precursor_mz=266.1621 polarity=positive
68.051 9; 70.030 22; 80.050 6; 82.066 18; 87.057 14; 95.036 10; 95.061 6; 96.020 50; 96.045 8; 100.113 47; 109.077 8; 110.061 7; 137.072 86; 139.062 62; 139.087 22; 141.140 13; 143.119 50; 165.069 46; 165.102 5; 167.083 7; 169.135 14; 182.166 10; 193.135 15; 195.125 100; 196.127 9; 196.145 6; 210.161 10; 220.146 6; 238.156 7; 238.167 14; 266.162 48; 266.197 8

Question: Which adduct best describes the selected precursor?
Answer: [M+H]+
Question: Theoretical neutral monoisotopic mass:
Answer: 265.1539
Question: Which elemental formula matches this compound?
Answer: C12H19N5O2
Question: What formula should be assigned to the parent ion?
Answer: C12H20N5O2+
Question: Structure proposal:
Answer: n1nc(C(=O)N2CCN(CC(C)C)C(=O)C2C)c[nH]1
Question: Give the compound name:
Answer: 3-methyl-1-(2-methylpropyl)-4-(1H-1,2,3-triazole-4-carbonyl)piperazin-2-one
Question: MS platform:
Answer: Bruker timsTOF Pro 2
Question: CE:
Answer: stepped 20/40/60 eV
